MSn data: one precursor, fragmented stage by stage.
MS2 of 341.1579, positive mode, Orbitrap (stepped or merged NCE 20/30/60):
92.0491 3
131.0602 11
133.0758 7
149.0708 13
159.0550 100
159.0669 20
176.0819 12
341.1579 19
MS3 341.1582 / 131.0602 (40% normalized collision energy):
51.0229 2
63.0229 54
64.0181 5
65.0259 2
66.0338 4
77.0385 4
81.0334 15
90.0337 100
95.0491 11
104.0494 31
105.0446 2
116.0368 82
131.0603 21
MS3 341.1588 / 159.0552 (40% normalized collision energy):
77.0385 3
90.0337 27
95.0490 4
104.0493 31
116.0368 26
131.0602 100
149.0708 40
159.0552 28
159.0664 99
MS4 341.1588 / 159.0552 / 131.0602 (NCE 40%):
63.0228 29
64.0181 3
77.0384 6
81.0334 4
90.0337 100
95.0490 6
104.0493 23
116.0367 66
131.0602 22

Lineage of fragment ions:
C16H20F3N4O+, minus C8H13F3N2O gives C8H7N2+
C16H20F3N4O+, minus C7H13F3N2 gives C9H7N2O+, minus CO gives C8H7N2+
{"adduct": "[M+H]+", "formula": "C16H19F3N4O", "smiles": "Cn1cnc2cc(C(=O)NC3CCN(CC(F)(F)F)CC3)ccc21"}
